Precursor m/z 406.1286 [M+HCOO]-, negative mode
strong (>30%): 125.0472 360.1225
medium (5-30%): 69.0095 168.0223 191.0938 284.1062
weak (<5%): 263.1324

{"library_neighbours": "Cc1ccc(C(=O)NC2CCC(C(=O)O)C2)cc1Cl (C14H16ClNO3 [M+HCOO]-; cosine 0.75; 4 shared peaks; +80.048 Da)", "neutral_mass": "361.1306", "formula": "C17H20ClN5O2", "neutral_losses": "CH2O2 (formic acid from the adduct) to 360.1225", "groups": "amide; benzene ring; piperidine; imidazole; aryl chloride", "smiles": "Cc1ccc(C(=O)N2CCC(n3cnc(C(N)=O)c3N)CC2)c(Cl)c1", "name": "5-amino-1-[1-(2-chloro-4-methylbenzoyl)piperidin-4-yl]-1H-imidazole-4-carboxamide", "instrument": "Bruker timsTOF Pro 2", "collision_energy": "20 eV", "ccs": "200.6"}
